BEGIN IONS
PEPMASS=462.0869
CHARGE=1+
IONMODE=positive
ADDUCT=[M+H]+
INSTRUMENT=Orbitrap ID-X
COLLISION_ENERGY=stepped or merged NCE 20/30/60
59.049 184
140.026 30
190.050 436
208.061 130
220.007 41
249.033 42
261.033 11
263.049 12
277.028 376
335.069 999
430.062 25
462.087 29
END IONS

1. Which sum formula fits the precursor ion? C21H21ClN3O5S+
2. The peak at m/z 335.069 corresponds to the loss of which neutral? C6H6ClN
3. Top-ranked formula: C21H20ClN3O5S
4. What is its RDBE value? 13
5. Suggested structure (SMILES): c1cc2c(=O)n(CCOC)c(SCC(=O)Nc3ccccc3Cl)nc2cc1C(=O)OC
